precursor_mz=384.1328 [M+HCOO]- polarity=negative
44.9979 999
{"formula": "C16H22ClN3O3", "rdbe": "7", "groups": "amide; urea; benzene ring; aryl chloride", "smiles": "Cc1cc(Cl)ccc1OC(C)C(=O)N1CCCN(C(N)=O)CC1", "instrument": "Orbitrap ID-X", "collision_energy": "20% (normalized)"}
